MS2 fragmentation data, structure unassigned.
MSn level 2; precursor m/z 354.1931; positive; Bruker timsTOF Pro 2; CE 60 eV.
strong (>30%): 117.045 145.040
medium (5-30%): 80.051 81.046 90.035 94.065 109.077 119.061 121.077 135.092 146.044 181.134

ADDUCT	[M+H]+
FORMULA	C19H23N5O2
SMILES	CCn1nccc1C1OCCCC1CNC(=O)c1cc2cccnc2[nH]1
